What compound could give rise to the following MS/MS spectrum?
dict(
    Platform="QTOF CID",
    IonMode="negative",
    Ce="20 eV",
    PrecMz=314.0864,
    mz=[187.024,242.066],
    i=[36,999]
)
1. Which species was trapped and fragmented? [M-H]-
2. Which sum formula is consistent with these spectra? C14H18FNO4S
3. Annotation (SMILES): Cc1cc(F)cc(C)c1S(=O)(=O)N(CCC(=O)O)C1CC1
